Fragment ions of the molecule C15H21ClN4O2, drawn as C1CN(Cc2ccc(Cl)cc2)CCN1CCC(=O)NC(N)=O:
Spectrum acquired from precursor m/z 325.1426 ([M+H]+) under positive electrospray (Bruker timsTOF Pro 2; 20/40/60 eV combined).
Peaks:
125.016:100[C7H6Cl+] 308.117:76[C15H19ClN3O2+] 223.100:19[C12H16ClN2+] 89.038:7[C7H5+] 97.076:4[C5H9N2+] 99.000:3 182.093:2[C8H12N3O2+] 84.068:2[C4H8N2+]
